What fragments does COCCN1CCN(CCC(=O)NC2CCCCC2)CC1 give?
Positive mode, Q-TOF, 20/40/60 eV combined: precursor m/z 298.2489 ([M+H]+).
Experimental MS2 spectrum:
| m/e | Relative intensity | Annotation |
| :--- | :--- | :--- |
| 82.0664 | 2 | C5H8N+ |
| 83.0624 | 3 | C4H7N2+ |
| 97.0772 | 9 | C5H9N2+ |
| 98.0849 | 37 | C5H10N2+ |
| 114.0923 | 9 | C6H12NO+ |
| 125.1085 | 3 | C7H13N2+ |
| 142.1110 | 8 | C7H14N2O+ |
| 145.1344 | 3 | C7H17N2O+ |
| 157.1342 | 69 | C8H17N2O+ |
| 298.2498 | 100 | C16H32N3O2+ |
Collision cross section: 183.2
